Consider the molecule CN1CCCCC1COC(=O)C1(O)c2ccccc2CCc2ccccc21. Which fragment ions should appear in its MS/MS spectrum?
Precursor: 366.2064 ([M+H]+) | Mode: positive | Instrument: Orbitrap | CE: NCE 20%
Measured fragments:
- 110.096 : 0.274
- 112.112 : 1.000
- 130.122 : 0.129
- 150.055 : 0.042
- 193.100 : 0.048
- 348.195 : 0.885
- 366.205 : 0.938
